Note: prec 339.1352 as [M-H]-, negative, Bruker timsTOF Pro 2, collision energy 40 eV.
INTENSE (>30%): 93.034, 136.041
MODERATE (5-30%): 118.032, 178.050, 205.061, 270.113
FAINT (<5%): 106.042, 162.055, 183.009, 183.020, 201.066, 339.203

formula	C19H20N2O4
smiles	C1COc2ccc(C(=O)NC(CO)Cc3ccccc3)cc2C(=O)N1
name	N-(1-hydroxy-3-phenylpropan-2-yl)-5-oxo-2,3,4,5-tetrahydro-1,4-benzoxazepine-7-carboxamide
